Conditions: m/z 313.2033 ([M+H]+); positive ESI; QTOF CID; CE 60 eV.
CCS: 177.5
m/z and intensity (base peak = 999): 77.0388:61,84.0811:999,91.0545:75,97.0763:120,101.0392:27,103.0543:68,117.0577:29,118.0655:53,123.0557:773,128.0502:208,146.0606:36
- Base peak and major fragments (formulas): 128.0502 C9H6N+; 123.0557 C6H7N2O+; 84.0811 C5H10N+
- Anything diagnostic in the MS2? 91.0545 = benzyl/tropylium, 77.0388 = phenyl
- Molecular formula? C18H24N4O
- Degree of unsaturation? 9
- Any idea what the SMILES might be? Cc1cc(C(=O)Nc2cccc(CCN3CCCC3)c2)n(C)n1
- Which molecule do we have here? 1,3-dimethyl-N-{3-[2-(pyrrolidin-1-yl)ethyl]phenyl}-1H-pyrazole-5-carboxamide
